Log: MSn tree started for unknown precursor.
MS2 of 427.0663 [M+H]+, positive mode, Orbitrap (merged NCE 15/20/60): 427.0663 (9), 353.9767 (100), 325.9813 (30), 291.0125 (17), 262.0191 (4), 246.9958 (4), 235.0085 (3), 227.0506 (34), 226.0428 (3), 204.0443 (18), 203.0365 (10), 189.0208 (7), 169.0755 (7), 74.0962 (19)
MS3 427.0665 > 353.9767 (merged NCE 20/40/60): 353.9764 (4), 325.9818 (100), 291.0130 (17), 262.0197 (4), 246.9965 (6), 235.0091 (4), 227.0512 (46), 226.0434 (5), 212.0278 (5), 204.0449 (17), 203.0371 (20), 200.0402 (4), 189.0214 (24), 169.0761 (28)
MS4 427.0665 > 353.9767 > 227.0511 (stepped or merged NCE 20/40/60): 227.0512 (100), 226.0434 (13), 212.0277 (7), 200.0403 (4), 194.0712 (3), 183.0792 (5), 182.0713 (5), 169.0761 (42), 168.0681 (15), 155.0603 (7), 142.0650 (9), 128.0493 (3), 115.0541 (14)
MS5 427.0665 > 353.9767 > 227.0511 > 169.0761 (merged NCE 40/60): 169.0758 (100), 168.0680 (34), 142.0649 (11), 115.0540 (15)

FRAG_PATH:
C17H20ClN4O3S2+ -(C4H11N)-> C13H9ClN3O3S2+ -(CClO3S)-> C12H9N3S+
Formula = C17H19ClN4O3S2
Smiles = CCN(CC)C(=O)CSc1ncc2c(n1)-c1cc(Cl)ccc1N(C)S2(=O)=O
